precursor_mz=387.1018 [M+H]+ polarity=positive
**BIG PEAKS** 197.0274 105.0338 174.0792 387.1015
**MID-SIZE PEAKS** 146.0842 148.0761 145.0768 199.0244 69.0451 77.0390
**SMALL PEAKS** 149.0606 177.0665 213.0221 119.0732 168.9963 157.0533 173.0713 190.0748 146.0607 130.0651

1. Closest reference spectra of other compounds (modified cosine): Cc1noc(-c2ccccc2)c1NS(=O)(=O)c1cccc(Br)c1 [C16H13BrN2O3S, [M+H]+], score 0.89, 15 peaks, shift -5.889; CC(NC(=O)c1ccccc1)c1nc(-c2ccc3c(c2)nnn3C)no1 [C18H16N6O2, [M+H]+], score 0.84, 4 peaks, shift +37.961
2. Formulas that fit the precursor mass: C19H18N2O5S (+2.3 ppm), C22H23ClS2 (+4.0 ppm), C17H12F6N4 (-5.4 ppm); 176 CHNOPSFCl formulas within 10 ppm
3. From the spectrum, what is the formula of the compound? C19H18N2O5S
4. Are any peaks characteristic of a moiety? 105.0338 = benzoyl; 77.0390 = phenyl
5. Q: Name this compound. ethyl 4-[(3-methyl-5-phenyl-1,2-oxazol-4-yl)sulfamoyl]benzoate
6. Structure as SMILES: C(C)OC(=O)c1ccc(S(=O)(=O)Nc2c(C)noc2-c2ccccc2)cc1
7. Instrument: Bruker timsTOF Pro 2
8. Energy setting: 20 eV
9. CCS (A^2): 187.3
